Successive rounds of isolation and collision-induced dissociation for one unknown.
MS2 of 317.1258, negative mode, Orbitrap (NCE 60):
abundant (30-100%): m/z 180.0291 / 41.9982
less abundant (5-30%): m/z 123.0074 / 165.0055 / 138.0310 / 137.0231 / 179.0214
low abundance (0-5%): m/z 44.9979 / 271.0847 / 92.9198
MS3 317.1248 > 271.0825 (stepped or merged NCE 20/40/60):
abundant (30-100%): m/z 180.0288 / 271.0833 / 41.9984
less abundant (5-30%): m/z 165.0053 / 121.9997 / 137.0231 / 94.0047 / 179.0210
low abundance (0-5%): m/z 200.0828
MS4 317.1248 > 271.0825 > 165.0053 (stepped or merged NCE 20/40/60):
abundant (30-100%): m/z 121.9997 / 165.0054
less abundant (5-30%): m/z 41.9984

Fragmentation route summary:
C15H17N4O4- -(C2H6O)-> C13H11N4O3-
Which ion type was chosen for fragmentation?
[M-H]-
Suggest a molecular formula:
C15H18N4O4
Translate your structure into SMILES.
CCOC(=O)N(C)c1c(N)n(Cc2ccccc2)c(=O)[nH]c1=O
